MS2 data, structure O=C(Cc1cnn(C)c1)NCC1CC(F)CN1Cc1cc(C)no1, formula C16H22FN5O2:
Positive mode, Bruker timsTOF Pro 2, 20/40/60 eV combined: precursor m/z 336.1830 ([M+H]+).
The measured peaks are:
dominant: [336.184 [C16H23FN5O2+] 197.109 [C10H14FN2O+] 96.045 [C5H6NO+] 95.061]
intermediate: [114.072 [C6H9FN+] 94.066 [C6H8N+] 214.135 [C10H17FN3O+] 253.146 [C12H18FN4O+] 82.066 [C5H8N+] 177.103 [C10H13N2O+] 102.072 [C5H9FN+]]
minor: [123.056 [C6H7N2O+] 316.177 [C16H22N5O2+] 68.050 [C4H6N+] 128.088 [C7H11FN+] 80.050]
Collision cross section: 180.8
